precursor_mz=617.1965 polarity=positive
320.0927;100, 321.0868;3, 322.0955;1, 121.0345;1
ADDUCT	[2M+Na]+
FORMULA	C14H19NO4S
PRECURSOR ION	C28H38N2NaO8S2+
SMILES	COc1ccc(C)cc1S(=O)(=O)N1CC(O)(C2CC2)C1
INSTRUMENT	Bruker timsTOF Pro 2
COLLISION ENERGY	40 eV
CCS	246.5
